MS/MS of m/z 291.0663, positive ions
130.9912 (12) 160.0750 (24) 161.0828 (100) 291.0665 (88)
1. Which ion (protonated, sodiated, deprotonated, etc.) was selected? [M+H]+
2. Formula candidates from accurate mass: C8H19O7PS (+0.4 ppm), C11H10N6O2S (+1.5 ppm), C8H17ClFN2O4P (-2.8 ppm), C9H15N4O3PS (-4.2 ppm), C11H7FN6O3 (+9.2 ppm); 58 CHNOPSFCl formulas within 10 ppm
3. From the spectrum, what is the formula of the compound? C11H10N6O2S
4. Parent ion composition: C11H11N6O2S+
5. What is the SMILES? O=S(=O)(Nc1ncn(-c2ccccc2)n1)c1c[nH]cn1
6. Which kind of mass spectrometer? Bruker timsTOF Pro 2
7. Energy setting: 20 eV
8. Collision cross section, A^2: 164.3
